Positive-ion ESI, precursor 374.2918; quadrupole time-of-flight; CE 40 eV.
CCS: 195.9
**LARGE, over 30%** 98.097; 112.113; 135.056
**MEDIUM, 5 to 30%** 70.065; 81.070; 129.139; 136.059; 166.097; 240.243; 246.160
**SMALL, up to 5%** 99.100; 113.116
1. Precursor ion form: [M+H]+
2. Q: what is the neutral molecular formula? C21H35N5O
3. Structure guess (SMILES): C1CCC(N(C)C(=O)Nc2ccnc(C)c2)C(N(C)C2CCN(C)CC2)C1
